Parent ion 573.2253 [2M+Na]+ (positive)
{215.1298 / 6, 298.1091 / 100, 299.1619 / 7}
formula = C12H21NO4S
fragments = 298.1091 C12H21NNaO4S+
groups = amide; sulfone; piperidine
smiles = O=C(CS(=O)(=O)C1CCOCC1)N1CCCCC1
instrument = Bruker timsTOF Pro 2
collision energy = 20 eV
ccs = 237.6
